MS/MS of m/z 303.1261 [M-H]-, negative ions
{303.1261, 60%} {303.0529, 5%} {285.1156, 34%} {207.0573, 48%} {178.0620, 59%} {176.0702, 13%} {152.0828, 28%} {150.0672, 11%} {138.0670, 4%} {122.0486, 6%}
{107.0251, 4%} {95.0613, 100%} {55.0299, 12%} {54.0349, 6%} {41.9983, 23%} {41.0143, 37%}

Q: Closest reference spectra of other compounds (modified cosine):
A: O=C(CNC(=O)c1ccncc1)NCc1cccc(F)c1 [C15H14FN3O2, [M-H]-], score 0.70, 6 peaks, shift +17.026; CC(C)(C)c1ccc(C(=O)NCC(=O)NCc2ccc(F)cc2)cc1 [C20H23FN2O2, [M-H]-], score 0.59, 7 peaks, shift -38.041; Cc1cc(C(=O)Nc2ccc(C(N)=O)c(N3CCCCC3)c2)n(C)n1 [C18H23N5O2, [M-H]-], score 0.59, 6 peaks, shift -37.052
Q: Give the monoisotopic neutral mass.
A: 304.1336
Q: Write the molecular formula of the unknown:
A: C15H17FN4O2
Q: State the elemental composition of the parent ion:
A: C15H16FN4O2-
Q: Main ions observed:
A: 285.1156 C15H14FN4O-, 178.0620 C8H8N3O2-, 176.0702 C8H8N4O-, 152.0828 C7H10N3O-, 150.0672 C7H8N3O-, 122.0486 C6H6N2O-, 95.0613 C5H7N2-, 41.9983 CNO-
Q: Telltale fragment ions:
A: 41.9983 = cyanate
Q: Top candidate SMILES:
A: Cc1nc(N)n(CC(=O)NCc2ccc(F)cc2)c(=O)c1C
Q: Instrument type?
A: Orbitrap ID-X, MSn scans merged into one pseudo-MS2
Q: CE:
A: NCE 20/30/40/60 merged
